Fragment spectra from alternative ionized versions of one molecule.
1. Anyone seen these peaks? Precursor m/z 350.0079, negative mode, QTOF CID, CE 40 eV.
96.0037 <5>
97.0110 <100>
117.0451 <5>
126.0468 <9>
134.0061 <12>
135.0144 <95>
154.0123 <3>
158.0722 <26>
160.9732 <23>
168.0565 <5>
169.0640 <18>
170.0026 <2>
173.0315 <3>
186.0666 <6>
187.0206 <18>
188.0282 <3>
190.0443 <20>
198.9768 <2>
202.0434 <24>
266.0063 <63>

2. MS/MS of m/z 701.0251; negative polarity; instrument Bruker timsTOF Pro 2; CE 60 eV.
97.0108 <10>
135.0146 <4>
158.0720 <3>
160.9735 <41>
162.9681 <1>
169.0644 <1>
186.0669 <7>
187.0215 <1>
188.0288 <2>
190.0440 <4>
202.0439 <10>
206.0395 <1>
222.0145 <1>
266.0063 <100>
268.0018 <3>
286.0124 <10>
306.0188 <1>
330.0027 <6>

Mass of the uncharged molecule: 351.0152 from 350.0079 as [M-H]-, 351.0162 from 701.0251 as [2M-H]-.
Question: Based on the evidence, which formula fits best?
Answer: C11H11F2N3O4S2
Question: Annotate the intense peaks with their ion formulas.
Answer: from the [M-H]- precursor, 266.0063 C10H8N3O2S2-; 160.9732 C5H5O2S2-; 126.0468 C5H5FN3-
Question: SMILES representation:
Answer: Cc1[nH]nc(C(F)F)c1NS(=O)(=O)c1cc(C(=O)O)sc1C
